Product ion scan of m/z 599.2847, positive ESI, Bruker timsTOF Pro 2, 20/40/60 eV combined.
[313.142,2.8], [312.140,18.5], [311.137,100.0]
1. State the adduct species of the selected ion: [2M+Na]+
2. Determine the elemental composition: C16H20N2O3
3. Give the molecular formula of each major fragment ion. 311.137 C16H20N2NaO3+
4. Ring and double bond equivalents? 8
